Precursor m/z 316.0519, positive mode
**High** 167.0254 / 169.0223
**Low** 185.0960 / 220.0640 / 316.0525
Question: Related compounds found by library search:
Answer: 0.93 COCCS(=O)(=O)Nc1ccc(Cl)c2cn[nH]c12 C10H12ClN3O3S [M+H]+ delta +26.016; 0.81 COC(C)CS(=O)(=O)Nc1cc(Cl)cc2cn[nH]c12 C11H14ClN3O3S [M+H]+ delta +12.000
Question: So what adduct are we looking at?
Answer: [M+H]+
Question: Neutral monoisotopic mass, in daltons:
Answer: 315.0444
Question: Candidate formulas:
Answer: C12H14ClN3O3S (+0.6 ppm), C20H10ClNO (-1.5 ppm), C12H12Cl2FN5 (-2.4 ppm), C8H15FN3O5PS (-2.5 ppm), C11H11FN3O5P (+8.2 ppm); 67 CHNOPSFCl formulas within 10 ppm
Question: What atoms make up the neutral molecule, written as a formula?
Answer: C12H14ClN3O3S
Question: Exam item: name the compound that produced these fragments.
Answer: N-(4-chloro-1H-indazol-7-yl)-1-(methoxymethyl)cyclopropane-1-sulfonamide
Question: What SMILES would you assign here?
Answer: c1cc(NS(=O)(=O)C2(COC)CC2)c2[nH]ncc2c1Cl
Question: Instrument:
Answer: Bruker timsTOF Pro 2
Question: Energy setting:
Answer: 20 eV
Question: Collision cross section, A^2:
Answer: 165.9
